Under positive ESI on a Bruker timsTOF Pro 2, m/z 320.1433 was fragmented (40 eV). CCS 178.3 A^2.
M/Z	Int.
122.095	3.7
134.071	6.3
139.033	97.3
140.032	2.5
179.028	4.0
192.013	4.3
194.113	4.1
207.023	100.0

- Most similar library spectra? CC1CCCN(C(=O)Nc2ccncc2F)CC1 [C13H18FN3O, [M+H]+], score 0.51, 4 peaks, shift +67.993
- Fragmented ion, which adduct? [M+H-H2O]+
- Give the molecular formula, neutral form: C16H23N3O3S
- Assign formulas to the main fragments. 207.023 C9H7N2O2S+; 192.013 C9H6NO2S+; 139.033 C6H7N2S+
- Contained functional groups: amide, alcohol, thiazole, pyrimidine
- Structural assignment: OC(C)(CNC(=O)c1cnc2sc(C)c(C)n2c1=O)C(C)CC
- State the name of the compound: N-(2-hydroxy-2,3-dimethylpentyl)-2,3-dimethyl-5-oxo-5H-[1,3]thiazolo[3,2-a]pyrimidine-6-carboxamide
